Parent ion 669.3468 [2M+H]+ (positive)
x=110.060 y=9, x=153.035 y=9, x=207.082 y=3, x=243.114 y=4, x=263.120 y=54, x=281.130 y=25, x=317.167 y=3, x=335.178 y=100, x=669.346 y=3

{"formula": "C18H23FN2O3", "fragments": "317.167 C18H22FN2O2+, 207.082 C12H12FO2+, 153.035 C8H6FO2+, 110.060 C6H8NO+", "smiles": "O=C1CCC(CCNC(=O)c2ccc(F)c(COCC3CC3)c2)N1", "instrument": "Bruker timsTOF Pro 2", "collision_energy": "20/40/60 eV combined", "ccs": "237.4"}
